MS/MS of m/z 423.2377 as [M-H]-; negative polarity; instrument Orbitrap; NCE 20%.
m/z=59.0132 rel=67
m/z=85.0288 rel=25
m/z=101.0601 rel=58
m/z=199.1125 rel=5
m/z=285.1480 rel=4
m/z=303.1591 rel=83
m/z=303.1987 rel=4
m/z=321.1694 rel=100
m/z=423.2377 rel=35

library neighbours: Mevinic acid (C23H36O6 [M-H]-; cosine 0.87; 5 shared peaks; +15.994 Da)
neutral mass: 424.2461
candidate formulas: C24H37FO3S (+0.5 ppm), C21H42Cl2N2S (+0.9 ppm), C22H39F3S2 (+1.1 ppm), C23H36O7 (-2.7 ppm), C19H32F4N4O2 (-2.7 ppm); 35 CHNOPSFCl formulas within 5 ppm
formula: C23H36O7
fragments: 321.1694 C18H25O5-; 303.1591 C18H23O4-; 59.0132 C2H3O2-
diagnostic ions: 59.0132 = acetate or sugar cross-ring ion
groups: carboxylic acid; ester; alcohol
smiles: CCC(C)C(=O)OC1CC(O)C=C2C=CC(C)C(CCC(O)CC(O)CC(=O)O)C21
name: pravastatin
main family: Trichocomaceae
